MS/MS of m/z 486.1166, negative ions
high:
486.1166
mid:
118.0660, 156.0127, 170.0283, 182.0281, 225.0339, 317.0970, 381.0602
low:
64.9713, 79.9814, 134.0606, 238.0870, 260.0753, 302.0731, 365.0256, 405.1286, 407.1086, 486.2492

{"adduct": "[M-H]-", "neutral_mass": "487.1236", "formula": "C23H25N3O5S2", "rdbe": "13", "name": "5-(benzylsulfamoyl)-2-methyl-N-[1-(4-sulfamoylphenyl)ethyl]benzamide", "smiles": "c1cc(C(C)NC(=O)c2cc(S(=O)(=O)NCc3ccccc3)ccc2C)ccc1S(N)(=O)=O", "instrument": "Bruker timsTOF Pro 2", "collision_energy": "20/40/60 eV combined", "ccs": "199.8"}
